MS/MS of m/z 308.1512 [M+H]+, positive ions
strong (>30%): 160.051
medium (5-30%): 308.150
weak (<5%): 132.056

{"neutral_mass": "307.1433", "formula": "C17H17N5O", "smiles": "Cn1cnc2cc(C(=O)N(Cc3ccccn3)C3CC3)cnc21", "name": "N-cyclopropyl-3-methyl-N-[(pyridin-2-yl)methyl]-3H-imidazo[4,5-b]pyridine-6-carboxamide", "instrument": "Bruker timsTOF Pro 2", "collision_energy": "20 eV", "ccs": "173.5"}
